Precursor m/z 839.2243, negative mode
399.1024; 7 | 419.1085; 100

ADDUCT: [2M-H]-
NEUTRAL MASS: 420.1155
FORMULA: C20H21FN2O5S
INSTRUMENT: Bruker timsTOF Pro 2
COLLISION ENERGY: 20 eV
CCS: 267.5
